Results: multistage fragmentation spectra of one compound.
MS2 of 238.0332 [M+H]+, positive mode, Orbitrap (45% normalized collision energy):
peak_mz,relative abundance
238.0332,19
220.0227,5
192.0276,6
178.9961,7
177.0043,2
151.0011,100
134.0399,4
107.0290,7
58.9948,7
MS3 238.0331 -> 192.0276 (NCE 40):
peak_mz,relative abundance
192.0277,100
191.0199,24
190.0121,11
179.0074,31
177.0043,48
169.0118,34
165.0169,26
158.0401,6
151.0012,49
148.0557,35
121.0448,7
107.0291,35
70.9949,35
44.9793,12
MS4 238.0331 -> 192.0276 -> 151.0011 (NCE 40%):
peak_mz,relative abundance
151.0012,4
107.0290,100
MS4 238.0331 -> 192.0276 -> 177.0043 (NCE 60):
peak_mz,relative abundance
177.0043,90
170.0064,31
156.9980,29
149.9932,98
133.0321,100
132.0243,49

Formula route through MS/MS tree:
C11H9FNO2S+ -(CH2O2)-> C10H7FNS+ -(C2H3N)-> C8H4FS+
C11H9FNO2S+ -(CH2O2)-> C10H7FNS+ -(CH3)-> C9H4FNS+
1. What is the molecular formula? C11H8FNO2S
2. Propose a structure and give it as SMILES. Cc1nc(C(=O)O)c(-c2ccc(F)cc2)s1
